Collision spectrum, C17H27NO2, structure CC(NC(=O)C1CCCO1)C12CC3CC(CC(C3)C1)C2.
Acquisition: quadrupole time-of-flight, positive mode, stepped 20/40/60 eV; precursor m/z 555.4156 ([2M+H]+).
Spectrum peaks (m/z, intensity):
mz	int	label
278.2117	999	C17H28NO2+
163.1488	244	C12H19+
116.0707	146	C5H10NO2+
81.0699	38	C6H9+
71.0491	35	C4H7O+
CCS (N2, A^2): 248.5
